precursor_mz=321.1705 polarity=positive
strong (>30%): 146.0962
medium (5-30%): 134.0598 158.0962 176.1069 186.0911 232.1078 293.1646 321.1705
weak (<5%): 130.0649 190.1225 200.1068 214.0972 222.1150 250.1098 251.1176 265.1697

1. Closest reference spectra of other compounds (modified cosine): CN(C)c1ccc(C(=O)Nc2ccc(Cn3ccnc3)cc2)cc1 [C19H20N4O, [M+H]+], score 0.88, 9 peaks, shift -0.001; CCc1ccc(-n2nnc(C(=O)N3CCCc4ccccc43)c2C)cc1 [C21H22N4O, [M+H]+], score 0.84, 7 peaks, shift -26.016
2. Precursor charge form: [M+H]+
3. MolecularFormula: C19H20N4O
4. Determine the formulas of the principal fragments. 134.0598 C8H8NO+
5. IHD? 12
6. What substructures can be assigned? amide, benzene ring
7. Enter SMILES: c1(N(C)C(=O)c2nnn(-c3ccccc3)c2CCC)ccccc1
8. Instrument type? Orbitrap ID-X
9. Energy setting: NCE 20
